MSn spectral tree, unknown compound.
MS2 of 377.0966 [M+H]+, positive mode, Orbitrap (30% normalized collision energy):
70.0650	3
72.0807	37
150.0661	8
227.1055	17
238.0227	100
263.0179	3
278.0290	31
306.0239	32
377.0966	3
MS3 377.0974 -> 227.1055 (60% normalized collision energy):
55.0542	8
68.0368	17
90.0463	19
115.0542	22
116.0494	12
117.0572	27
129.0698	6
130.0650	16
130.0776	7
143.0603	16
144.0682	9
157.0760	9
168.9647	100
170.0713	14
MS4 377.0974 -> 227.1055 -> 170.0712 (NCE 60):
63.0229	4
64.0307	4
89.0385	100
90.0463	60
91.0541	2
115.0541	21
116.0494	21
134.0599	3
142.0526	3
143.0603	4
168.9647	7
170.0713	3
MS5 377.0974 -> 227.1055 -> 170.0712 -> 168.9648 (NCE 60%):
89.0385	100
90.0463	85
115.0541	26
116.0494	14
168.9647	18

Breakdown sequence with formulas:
C17H22BrN4O+ -(C4H9BrN)-> C13H13N3O+
{"formula": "C17H21BrN4O", "smiles": "c1cc(C(C(=O)Nc2cnn(CC)c2)N2CCCC2)ccc1Br"}
